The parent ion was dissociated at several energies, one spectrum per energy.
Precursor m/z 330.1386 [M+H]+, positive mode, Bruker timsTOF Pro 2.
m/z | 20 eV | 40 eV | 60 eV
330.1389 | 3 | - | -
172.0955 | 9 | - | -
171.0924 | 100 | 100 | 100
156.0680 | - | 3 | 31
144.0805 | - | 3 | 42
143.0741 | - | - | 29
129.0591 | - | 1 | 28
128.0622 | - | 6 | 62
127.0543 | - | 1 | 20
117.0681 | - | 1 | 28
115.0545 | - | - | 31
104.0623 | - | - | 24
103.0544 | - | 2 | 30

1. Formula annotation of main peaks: 171.0924 C11H11N2+; 156.0680 C10H8N2+; 104.0623 C8H8+; 103.0544 C8H7+
2. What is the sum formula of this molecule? C16H19N5OS
3. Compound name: 3-(2-methoxyethyl)-N-{[2-methyl-4-(1H-pyrazol-1-yl)phenyl]methyl}-1,2,4-thiadiazol-5-amine
4. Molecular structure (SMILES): c1(CCOC)nsc(NCc2ccc(-n3cccn3)cc2C)n1
